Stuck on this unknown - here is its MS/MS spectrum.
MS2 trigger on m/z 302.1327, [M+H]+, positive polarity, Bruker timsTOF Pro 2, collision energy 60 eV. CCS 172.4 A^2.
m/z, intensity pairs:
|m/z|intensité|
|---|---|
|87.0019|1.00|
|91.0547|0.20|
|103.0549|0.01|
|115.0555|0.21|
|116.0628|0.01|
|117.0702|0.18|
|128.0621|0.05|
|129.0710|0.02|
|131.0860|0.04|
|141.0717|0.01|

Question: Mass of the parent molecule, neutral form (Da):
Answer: 301.1249
Question: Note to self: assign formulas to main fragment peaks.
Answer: 131.0860 C10H11+, 128.0621 C10H8+, 117.0702 C9H9+, 115.0555 C9H7+, 91.0547 C7H7+, 87.0019 C2H3N2S+
Question: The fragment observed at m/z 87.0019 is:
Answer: C2H3N2S+
Question: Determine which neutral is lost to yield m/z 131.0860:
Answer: C6H9N3OS
Question: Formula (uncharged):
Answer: C16H19N3OS
Question: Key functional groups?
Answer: amide; benzene ring
Question: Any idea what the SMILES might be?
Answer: n1cc(C(=O)NCC2CC(C(C)C)c3ccccc32)sn1
